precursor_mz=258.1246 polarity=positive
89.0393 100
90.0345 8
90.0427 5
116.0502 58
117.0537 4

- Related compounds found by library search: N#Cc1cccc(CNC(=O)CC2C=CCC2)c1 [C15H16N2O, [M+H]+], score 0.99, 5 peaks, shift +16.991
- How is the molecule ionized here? [M+H]+
- exact_mass_neutral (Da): 257.1164
- Formulas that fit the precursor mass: C9H18F3N3S (-0.1 ppm), C6H17ClFN7O (+2.4 ppm), C14H15N3O2 (+3.5 ppm), C6H20ClN7S (-6.3 ppm), C9H16ClN7 (+6.8 ppm); 17 CHNOPSFCl formulas within 10 ppm
- So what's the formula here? C14H15N3O2
- What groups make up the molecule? nitrile; benzene ring
- Give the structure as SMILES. CC(C)(C)c1noc(=O)n1Cc1cccc(C#N)c1
- Instrument: Bruker timsTOF Pro 2
- Collision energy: 60 eV
- Collision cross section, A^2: 161.8
